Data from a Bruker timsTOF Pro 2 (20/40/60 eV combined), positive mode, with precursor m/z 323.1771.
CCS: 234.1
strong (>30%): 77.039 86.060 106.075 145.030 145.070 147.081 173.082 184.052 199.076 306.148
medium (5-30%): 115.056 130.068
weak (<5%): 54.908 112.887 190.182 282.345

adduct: [M+H]+
neutral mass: 322.1681
precursor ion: C20H23N2O2+
formula: C20H22N2O2
groups: amide, primary amine, benzene ring
smiles: Cc1cc(CN)cc(NC(=O)C2CC23CCOc2ccccc23)c1
name: (3'R,4S)-N-[3-(aminomethyl)-5-methylphenyl]-2,3-dihydrospiro[1-benzopyran-4,1'-cyclopropane]-3'-carboxamide
